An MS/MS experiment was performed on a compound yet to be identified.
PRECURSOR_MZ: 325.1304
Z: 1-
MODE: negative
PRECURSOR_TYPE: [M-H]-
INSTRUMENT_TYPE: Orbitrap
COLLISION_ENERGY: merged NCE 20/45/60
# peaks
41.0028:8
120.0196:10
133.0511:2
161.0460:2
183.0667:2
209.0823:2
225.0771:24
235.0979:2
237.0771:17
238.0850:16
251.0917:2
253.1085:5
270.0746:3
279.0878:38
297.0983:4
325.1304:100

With [M-H]- as the ion type, we get M = 325.1304 + 1.0073 = 326.1377.
Mass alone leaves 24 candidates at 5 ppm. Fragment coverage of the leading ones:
C13H23FO8 -0.1 ppm, 89%
C17H18N4O3 -0.7 ppm, 100%
C9H22N6O5S +1.3 ppm, 90%
C11H19N8O2P +2.5 ppm, 94%
C10H15FN10O2 +4.1 ppm, 94%
Fragment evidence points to C17H18N4O3; deviation -0.7 ppm, 11 rings plus double bonds.
Observed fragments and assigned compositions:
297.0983 C15H13N4O3-, loss of ethylene (C2H4)
279.0878 C15H11N4O2-, loss of ethanol (C2H6O)
253.1085 C14H13N4O-, loss of C3H4O2
237.0771 C13H9N4O-, loss of C4H8O2
225.0771 C12H9N4O-, loss of C5H8O2
41.0028 C2HO-, loss of C15H16N4O2
The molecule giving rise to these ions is CCOC(=O)CCc1c(C)nc2nc(-c3ccccc3)[nH]n2c1=O (C17H18N4O3).
